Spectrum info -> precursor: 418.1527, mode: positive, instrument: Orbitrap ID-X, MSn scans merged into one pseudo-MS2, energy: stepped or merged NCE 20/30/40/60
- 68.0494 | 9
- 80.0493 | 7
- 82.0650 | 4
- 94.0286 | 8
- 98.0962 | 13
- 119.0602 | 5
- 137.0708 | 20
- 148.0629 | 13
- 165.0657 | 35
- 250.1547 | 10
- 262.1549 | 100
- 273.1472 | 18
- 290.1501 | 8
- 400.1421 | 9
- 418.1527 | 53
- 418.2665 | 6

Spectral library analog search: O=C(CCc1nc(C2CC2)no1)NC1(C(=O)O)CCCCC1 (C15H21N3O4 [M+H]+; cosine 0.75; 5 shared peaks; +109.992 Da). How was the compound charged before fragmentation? [M+H]+. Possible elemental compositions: C21H24ClN3O4 (-0.3 ppm), C16H21F2N5O6 (-1.4 ppm), C20H27ClF2NO2P (+4.4 ppm); 76 CHNOPSFCl formulas within 5 ppm. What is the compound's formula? C21H24ClN3O4. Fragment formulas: 262.1549 C14H20N3O2+; 250.1547 C13H20N3O2+; 165.0657 C8H9N2O2+; 137.0708 C7H9N2O+; 98.0962 C6H12N+. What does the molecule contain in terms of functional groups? amide; benzene ring; pyridine; piperidine; aryl chloride. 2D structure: CC1CCN(C(=O)c2cc(NC(=O)COc3ccc(Cl)cc3)c(=O)n(C)c2)CC1.
